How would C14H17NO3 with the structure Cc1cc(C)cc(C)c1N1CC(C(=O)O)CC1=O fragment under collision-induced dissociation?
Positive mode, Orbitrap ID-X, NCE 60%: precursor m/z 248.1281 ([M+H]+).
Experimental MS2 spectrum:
Masse 91.0540 Int. 43.3 | Masse 105.0697 Int. 9.6 | Masse 117.0698 Int. 10.9 | Masse 119.0854 Int. 71.8 | Masse 120.0807 Int. 12.2 | Masse 120.0931 Int. 9.1 | Masse 134.0963 Int. 19.6 | Masse 148.1120 Int. 100.0
